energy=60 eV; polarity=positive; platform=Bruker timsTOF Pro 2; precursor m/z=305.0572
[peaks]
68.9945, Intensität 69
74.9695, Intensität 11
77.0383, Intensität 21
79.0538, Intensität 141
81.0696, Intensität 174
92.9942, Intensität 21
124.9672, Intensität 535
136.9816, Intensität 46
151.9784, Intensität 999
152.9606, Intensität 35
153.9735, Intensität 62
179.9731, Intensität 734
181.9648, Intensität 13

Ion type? [M+H-H2O]+
Neutral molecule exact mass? 322.0599
Formula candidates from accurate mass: C12H13F3N2O3S (+1.8 ppm), C8H17Cl2FN4O4 (-1.9 ppm), C12H19ClN2O2S2 (+8.8 ppm); 94 CHNOPSFCl formulas within 10 ppm
Suggest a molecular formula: C12H13F3N2O3S
Which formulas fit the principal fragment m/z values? 179.9731 C5HF3NOS+; 151.9784 C4HF3NS+; 81.0696 C6H9+; 79.0538 C6H7+; 68.9945 CF3+
Compound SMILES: O=C(NC1CCC(C(=O)O)CC1)c1ncsc1C(F)(F)F
